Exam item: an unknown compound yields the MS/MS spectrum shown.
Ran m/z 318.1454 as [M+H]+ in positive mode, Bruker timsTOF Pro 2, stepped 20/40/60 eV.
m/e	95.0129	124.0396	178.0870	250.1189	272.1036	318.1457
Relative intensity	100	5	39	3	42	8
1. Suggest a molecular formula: C16H19N3O4
2. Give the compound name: ethyl 1-[1-(furan-2-carbonyl)piperidin-3-yl]-1H-pyrazole-4-carboxylate
3. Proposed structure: CCOC(=O)c1cnn(C2CCCN(C(=O)c3ccco3)C2)c1
